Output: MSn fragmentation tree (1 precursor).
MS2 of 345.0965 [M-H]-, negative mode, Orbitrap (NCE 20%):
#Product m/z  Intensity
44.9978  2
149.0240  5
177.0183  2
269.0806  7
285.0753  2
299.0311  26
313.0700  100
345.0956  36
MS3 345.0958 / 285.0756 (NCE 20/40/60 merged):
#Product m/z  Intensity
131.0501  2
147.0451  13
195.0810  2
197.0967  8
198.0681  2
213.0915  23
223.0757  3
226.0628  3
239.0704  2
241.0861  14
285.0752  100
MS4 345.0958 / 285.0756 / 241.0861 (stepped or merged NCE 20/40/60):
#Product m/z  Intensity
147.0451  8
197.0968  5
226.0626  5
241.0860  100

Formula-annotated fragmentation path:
C18H17O7-, minus C2H4O2 gives C16H13O5-, minus CO2 gives C15H13O3-
- Elemental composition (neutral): C18H18O7
- Molecular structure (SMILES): c1(C)c2c(c(O)c(O)c1Oc1cc(C)cc(O)c1COC)C(=O)OC2
